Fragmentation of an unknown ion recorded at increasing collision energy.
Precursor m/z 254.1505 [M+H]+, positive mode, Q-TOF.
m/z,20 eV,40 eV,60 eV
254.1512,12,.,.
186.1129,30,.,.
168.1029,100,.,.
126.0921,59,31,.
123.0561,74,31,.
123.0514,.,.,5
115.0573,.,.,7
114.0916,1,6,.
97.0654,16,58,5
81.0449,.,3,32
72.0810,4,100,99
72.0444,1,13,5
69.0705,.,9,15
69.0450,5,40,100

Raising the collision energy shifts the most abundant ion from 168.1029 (C9H14NO2+) to 69.0450 (C3H5N2+).
1. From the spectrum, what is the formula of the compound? C12H19N3O3
2. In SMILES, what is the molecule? CCCC(CC(=O)O)NC(=O)CCn1cccn1
